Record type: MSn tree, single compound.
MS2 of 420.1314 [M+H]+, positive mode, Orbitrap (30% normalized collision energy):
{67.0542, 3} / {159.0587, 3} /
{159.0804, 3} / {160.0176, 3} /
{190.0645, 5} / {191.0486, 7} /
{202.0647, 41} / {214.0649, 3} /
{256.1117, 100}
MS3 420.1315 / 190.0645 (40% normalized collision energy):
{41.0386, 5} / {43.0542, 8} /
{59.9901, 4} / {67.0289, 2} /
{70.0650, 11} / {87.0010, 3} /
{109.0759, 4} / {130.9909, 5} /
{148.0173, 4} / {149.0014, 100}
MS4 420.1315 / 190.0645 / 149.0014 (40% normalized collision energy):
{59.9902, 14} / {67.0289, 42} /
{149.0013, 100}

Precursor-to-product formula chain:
C16H21F3N5O3S+, minus C10H9F3N2O gives C6H12N3O2S+
1. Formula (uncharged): C16H20F3N5O3S
2. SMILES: CC(C)n1cnc(S(=O)(=O)N2CCC(Oc3nccc(C(F)(F)F)n3)CC2)c1
